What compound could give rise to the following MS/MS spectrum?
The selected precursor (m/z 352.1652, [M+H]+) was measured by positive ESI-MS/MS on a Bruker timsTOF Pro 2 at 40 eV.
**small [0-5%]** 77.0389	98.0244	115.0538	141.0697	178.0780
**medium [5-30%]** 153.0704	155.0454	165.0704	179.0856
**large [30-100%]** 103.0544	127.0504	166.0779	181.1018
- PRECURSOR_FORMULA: C20H22N3O3+
- Lost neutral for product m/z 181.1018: C6H9N3O3
- Are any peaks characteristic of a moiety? 77.0389 = phenyl
- Formula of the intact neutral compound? C20H21N3O3
- Sum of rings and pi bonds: 12
- SMILES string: O=C(CN1C(=O)CCNC1=O)NC(Cc1ccccc1)c1ccccc1
